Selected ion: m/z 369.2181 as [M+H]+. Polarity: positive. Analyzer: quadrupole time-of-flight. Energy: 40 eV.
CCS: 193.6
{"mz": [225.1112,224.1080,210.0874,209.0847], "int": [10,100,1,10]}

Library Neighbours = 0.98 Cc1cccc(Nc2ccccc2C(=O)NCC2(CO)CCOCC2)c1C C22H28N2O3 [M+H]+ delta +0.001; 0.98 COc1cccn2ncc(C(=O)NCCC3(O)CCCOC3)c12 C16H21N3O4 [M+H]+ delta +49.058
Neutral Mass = 368.2100
Formula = C22H28N2O3
Fragments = 224.1080 C15H14NO+; 209.0847 C14H11NO+
Groups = amide; alcohol; aniline nitrogen; benzene ring
Smiles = Cc1cccc(Nc2ccccc2C(=O)NCC2(CCO)CCOC2)c1C
Name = 2-[(2,3-dimethylphenyl)amino]-N-{[3-(2-hydroxyethyl)oxolan-3-yl]methyl}benzamide
